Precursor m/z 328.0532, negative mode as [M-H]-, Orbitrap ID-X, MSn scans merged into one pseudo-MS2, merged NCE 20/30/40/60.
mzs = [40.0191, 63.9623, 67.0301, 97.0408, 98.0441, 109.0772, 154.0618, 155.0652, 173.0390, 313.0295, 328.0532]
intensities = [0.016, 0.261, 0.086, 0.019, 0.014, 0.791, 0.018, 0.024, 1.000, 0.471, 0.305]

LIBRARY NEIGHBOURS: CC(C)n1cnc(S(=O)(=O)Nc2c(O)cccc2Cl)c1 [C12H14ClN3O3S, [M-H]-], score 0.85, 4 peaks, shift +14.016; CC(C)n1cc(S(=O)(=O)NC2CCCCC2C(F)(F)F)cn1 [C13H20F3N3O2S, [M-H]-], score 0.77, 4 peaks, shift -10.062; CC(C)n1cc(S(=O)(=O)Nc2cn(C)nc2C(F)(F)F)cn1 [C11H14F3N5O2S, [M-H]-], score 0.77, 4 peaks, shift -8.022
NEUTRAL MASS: 329.0601
CANDIDATE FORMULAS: C13H16ClN3O3S (+1.2 ppm), C11H18ClFNO5P (+2.9 ppm), C11H21ClNO4PS (-3.9 ppm), C12H21Cl2NO3S (-4.4 ppm); 43 CHNOPSFCl formulas within 5 ppm
FORMULA: C13H16ClN3O3S
SMILES: COc1ccc(NS(=O)(=O)c2cn(C(C)C)cn2)cc1Cl
